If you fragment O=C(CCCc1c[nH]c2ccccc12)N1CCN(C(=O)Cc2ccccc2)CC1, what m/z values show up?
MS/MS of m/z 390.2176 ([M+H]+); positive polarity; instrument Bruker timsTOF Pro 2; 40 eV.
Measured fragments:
peak_list = [(71.060, 2), (87.092, 34, "C4H11N2+"), (91.054, 10, "C7H7+"), (130.065, 18, "C9H8N+"), (144.081, 16, "C10H10N+"), (155.119, 3, "C8H15N2O+"), (158.097, 13, "C11H12N+"), (162.092, 3, "C10H12NO+"), (168.081, 17, "C12H10N+"), (186.092, 100, "C12H12NO+"), (188.106, 5, "C12H14NO+"), (205.134, 8, "C12H17N2O+"), (273.159, 5, "C16H21N2O2+")]
Ion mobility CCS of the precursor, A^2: 190.7
